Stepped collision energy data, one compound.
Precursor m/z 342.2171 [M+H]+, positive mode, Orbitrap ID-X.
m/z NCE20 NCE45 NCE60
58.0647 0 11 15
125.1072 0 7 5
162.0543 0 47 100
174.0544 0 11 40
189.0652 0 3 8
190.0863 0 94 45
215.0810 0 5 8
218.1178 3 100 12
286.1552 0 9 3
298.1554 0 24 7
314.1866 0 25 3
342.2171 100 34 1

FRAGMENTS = 314.1866 C18H24N3O2+, 298.1554 C17H20N3O2+, 218.1178 C13H16NO2+, 190.0863 C11H12NO2+, 58.0647 C3H8N+
FORMULA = C20H27N3O2
SMILES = c1(OCC)cc2nccc(N3CC4CN(C)CC4C3)c2cc1OCC
